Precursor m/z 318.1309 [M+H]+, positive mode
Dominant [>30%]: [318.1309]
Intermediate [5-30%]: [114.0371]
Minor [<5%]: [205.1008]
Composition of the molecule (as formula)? C13H23N3O2S2. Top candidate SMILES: C1CCCCN1S(=O)(=O)N(C)C(C)c1sc(C)nc1C. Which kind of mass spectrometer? Orbitrap ID-X. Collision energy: NCE 20.
